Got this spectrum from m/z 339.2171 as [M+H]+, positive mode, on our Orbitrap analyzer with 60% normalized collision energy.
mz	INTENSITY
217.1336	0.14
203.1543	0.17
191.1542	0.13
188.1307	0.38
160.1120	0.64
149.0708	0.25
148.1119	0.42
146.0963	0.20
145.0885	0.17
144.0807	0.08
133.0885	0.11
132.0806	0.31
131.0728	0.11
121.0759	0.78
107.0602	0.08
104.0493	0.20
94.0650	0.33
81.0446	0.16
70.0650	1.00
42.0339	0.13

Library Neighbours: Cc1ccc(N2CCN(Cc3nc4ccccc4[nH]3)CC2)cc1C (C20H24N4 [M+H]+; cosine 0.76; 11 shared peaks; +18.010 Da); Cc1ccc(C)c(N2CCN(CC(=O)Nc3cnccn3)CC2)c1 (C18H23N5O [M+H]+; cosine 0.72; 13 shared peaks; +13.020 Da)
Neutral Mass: 338.2107
Candidate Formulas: C16H31FO6 (-1.9 ppm), C13H23FN10 (+2.1 ppm), C20H26N4O (-2.5 ppm); 13 CHNOPSFCl formulas within 5 ppm
Formula: C20H26N4O
Smiles: Cc1cccc(N2CCN(C(=O)C3CCc4cncn4C3)CC2)c1C
Name: 1-(2,3-dimethylphenyl)-4-{5H,6H,7H,8H-imidazo[1,5-a]pyridine-6-carbonyl}piperazine
